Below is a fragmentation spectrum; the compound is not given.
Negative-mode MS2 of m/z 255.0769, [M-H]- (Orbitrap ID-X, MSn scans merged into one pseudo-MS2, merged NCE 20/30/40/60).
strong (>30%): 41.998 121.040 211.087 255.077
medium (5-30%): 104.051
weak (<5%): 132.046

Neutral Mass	256.0848
Fragments	211.087 C13H11N2O-, 132.046 C8H6NO-, 121.040 C6H5N2O-, 104.051 C7H6N-, 41.998 CNO-
Diagnostic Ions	41.998 = cyanate
Formula	C14H12N2O3
Groups	carboxylic acid, amide, benzene ring, pyridine
Smiles	O=C(O)c1cccc(CNC(=O)c2ccccn2)c1
